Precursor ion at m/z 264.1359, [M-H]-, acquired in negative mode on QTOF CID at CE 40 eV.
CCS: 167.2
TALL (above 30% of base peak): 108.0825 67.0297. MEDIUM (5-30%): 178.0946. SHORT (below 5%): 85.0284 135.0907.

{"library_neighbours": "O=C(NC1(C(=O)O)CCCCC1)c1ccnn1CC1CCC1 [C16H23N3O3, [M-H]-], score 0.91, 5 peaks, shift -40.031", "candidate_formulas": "C13H19N3O3 (+2.0 ppm), C12H24ClNO3 (-4.9 ppm), C13H19F4N (-8.2 ppm); 10 CHNOPSFCl formulas within 10 ppm", "formula": "C13H19N3O3", "fragments": "85.0284 C4H5O2-, 67.0297 C3H3N2-", "smiles": "n1ccc(C(=O)NC(C)CC(=O)O)n1CC1CCC1", "name": "3-{[1-(cyclobutylmethyl)-1H-pyrazol-5-yl]formamido}butanoic acid"}
